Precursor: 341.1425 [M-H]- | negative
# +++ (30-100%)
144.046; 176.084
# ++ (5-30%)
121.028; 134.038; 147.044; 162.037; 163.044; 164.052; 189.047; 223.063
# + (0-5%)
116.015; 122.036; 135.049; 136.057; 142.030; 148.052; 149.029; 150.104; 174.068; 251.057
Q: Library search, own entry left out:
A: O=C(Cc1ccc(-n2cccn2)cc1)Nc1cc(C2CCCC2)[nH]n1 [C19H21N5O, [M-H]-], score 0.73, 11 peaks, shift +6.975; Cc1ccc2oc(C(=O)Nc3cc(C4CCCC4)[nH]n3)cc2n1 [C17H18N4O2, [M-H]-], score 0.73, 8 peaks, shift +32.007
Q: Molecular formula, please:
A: C18H19FN4O2
Q: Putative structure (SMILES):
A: O=C1CCc2cc(C(=O)Nc3cc(C4CCCC4)[nH]n3)c(F)cc2N1
Q: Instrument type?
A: Bruker timsTOF Pro 2
Q: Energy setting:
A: 60 eV
Q: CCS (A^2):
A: 192.3
